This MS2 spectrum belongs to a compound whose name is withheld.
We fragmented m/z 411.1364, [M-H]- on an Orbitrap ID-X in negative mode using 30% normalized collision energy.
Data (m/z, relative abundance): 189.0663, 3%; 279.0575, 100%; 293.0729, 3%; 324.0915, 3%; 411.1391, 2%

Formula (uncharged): C22H21FN2O5. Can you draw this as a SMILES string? CCOC(=O)COc1cc(-c2ccc(F)cc2)nc2ccc(NC(=O)COC)cc12. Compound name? ETHYL 2-{[2-(4-FLUOROPHENYL)-6-(2-METHOXYACETAMIDO)QUINOLIN-4-YL]OXY}ACETATE.
